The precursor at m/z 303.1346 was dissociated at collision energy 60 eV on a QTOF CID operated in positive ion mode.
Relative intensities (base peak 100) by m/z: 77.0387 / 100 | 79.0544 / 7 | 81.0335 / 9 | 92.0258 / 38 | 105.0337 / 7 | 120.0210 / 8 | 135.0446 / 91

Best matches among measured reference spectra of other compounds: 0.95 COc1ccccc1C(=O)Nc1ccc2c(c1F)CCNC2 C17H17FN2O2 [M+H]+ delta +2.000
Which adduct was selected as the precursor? [M+H]+
Which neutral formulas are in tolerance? C16H18N2O4 (+2.2 ppm), C17H14N6 (-2.2 ppm), C12H25F2O2PS (-2.6 ppm), C11H19ClN6O2 (+5.0 ppm), C17H19FN2S (+6.7 ppm); 40 CHNOPSFCl formulas within 10 ppm
What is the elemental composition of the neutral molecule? C16H18N2O4
Any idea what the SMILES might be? COc1ccccc1C(=O)NCCC(=O)NCc1ccco1
